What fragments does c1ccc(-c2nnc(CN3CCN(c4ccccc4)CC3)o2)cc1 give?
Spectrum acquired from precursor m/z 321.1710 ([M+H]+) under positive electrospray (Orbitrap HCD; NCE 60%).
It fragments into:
(175.1232,24) [C11H15N2+]
(160.0996,18) [C10H12N2+]
(132.0808,63) [C9H10N+]
(104.0494,17) [C7H6N+]
(70.0650,100) [C4H8N+]
(42.0339,6) [C2H4N+]
